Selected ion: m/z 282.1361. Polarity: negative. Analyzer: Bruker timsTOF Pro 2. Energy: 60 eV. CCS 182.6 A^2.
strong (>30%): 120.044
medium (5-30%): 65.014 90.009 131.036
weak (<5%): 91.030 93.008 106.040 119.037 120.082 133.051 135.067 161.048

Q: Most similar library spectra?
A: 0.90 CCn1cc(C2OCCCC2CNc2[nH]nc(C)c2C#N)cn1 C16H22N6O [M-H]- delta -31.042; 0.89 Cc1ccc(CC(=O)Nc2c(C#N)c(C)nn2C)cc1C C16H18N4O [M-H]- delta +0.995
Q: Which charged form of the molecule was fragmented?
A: [M-H]-
Q: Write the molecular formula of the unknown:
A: C15H17N5O
Q: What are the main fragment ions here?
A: 161.048 C7H5N4O-; 131.036 C6H3N4-; 90.009 C4N3-
Q: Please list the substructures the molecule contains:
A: amide, nitrile, benzene ring, pyrazole
Q: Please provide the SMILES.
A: Cc1ccc(C)c(NC(=O)Cn2nc(C)c(C#N)c2N)c1
